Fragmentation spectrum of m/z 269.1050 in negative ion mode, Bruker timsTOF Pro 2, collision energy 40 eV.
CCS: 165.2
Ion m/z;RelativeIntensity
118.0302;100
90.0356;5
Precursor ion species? [M-H]-
Formula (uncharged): C14H14N4O2
Major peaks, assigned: 118.0302 C7H4NO-, 90.0356 C6H4N-
Give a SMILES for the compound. N#Cc1ccccc1OCC(=O)Nc1c(C)n[nH]c1C
Name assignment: 2-(2-cyanophenoxy)-N-(3,5-dimethyl-1H-pyrazol-4-yl)acetamide
